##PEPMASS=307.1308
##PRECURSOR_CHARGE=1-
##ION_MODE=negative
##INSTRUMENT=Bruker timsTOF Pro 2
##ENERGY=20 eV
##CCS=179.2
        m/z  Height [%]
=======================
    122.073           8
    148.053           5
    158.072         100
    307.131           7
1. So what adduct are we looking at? [M-H]-
2. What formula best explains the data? C16H16N6O
3. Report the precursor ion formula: C16H15N6O-
4. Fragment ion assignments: 158.072 C9H8N3-, 148.053 C7H6N3O-, 122.073 C6H8N3-
5. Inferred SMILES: Cc1c(C(=O)NC2(c3ncc[nH]3)CC2)cnn1-c1ccccn1
